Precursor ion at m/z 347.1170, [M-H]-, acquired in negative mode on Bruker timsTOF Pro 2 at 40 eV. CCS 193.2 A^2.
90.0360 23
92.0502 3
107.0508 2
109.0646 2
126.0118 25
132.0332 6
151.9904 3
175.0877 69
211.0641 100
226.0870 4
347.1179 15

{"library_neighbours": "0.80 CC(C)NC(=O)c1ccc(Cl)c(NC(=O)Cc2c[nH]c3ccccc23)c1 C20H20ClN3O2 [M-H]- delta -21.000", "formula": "C18H21ClN2O3", "rdbe": "9", "smiles": "c1(C)oc(C)c(C)c1C(=O)Nc1ccc(C(=O)NCCC)c(Cl)c1"}
